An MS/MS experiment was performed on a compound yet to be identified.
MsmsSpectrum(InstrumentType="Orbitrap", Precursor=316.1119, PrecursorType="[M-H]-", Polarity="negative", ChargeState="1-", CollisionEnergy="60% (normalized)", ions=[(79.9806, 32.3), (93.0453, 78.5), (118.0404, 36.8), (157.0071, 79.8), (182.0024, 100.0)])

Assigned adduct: [M-H]-. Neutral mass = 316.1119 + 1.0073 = 317.1192 Da.
Formula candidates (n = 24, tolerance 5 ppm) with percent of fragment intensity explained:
C14H21FNO4P -0.1 ppm, 55%
C15H21ClFNO3 -0.7 ppm, 55%
C16H19N3O2S -2.0 ppm, 100%
C16H16F5N -3.5 ppm, 55%
The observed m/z 93.0453 matches C5H5N2-, which is contained in C16H19N3O2S and absent from C16H16F5N.
With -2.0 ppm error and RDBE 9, C16H19N3O2S fits the fragments better than the alternatives.
Subformula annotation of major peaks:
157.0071 C5H5N2O2S-, loss of C11H13N
93.0453 C5H5N2-, loss of C11H13NO2S
79.9806 H2NO2S-, loss of C16H16N2
Explained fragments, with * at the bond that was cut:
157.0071 *c1ncccc1S(N)(=O)=O
93.0453 *Nc1ncccc1*
79.9806 *S(N)(=O)=O
What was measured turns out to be NS(=O)(=O)c1cccnc1NCC1(c2ccccc2)CCC1, i.e. C16H19N3O2S.
